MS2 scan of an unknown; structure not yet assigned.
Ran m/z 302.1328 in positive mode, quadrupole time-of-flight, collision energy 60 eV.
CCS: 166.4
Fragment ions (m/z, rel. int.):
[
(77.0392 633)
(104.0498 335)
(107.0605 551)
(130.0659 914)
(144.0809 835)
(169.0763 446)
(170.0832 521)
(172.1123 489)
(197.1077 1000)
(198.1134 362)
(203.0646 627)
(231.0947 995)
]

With [M+H]+ as the ion type, we get M = 302.1328 - 1.0073 = 301.1255.
Taking C16H19N3OS from the 34 candidates at 10 ppm (+2.1 ppm error, RDBE 9).
Main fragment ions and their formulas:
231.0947 C13H15N2S+, loss of C3H5NO
203.0646 C11H11N2S+, loss of C5H9NO
197.1077 C13H13N2+, loss of C3H7NOS
170.0832 C11H10N2+, loss of C5H10NOS
169.0763 C11H9N2+, loss of C5H11NOS
104.0498 C7H6N+, loss of C9H14N2OS
77.0392 C6H5+, loss of C10H15N3OS; phenyl
Annotation: NC(=O)CCSc1nc2c(n1-c1ccccc1)CCCC2, C16H19N3OS
